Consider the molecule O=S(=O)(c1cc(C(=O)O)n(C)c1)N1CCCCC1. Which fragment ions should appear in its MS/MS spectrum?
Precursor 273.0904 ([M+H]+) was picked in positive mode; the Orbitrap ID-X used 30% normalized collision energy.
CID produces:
84.081 27 C5H10N+
85.088 4 C5H11N+
108.044 2 C6H6NO+
124.039 3 C6H6NO2+
134.979 4
140.034 26
188.001 100 C6H6NO4S+
273.090 4 C11H17N2O4S+
